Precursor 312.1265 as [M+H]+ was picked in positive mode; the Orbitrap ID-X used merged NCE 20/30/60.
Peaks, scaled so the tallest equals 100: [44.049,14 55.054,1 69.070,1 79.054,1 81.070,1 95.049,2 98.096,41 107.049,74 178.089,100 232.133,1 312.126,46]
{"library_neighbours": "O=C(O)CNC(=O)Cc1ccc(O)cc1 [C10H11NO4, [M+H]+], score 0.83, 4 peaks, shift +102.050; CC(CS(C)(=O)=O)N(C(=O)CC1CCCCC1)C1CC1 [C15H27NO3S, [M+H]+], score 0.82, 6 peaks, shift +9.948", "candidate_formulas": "C15H21NO4S (+0.3 ppm), C18H18ClN3 (+1.0 ppm), C12H22FNO5S (-3.4 ppm); 19 CHNOPSFCl formulas within 5 ppm", "formula": "C15H21NO4S", "diagnostic_ions": "107.049 = hydroxybenzyl", "rdbe": "6", "smiles": "CS(=O)(=O)C1CCCN(C(=O)Cc2ccc(O)cc2)CC1"}
